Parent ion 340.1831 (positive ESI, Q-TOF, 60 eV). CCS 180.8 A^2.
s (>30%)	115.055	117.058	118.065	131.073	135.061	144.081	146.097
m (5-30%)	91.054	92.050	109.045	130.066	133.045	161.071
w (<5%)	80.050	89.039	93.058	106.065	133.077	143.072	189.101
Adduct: [M+H]+
Formula: C20H22FN3O
Smiles: C1CCC1(CNC(=O)NC1CCc2cc(F)ccc21)c1ccccn1
